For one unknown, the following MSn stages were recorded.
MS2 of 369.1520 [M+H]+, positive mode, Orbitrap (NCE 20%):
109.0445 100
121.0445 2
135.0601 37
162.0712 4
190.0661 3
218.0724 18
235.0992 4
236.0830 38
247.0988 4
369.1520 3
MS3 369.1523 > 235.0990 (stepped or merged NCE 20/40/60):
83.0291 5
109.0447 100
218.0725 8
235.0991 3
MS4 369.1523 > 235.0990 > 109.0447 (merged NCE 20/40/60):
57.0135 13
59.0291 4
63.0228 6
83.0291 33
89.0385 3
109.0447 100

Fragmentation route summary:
C20H19F2N4O+ -(C9H7F)-> C11H12FN4O+ -(C4H6N4O)-> C7H6F+
- Which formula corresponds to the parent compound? C20H18F2N4O
- SMILES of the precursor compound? Cc1c(C(=O)NC2CC2c2cccc(F)c2)nnn1Cc1ccc(F)cc1
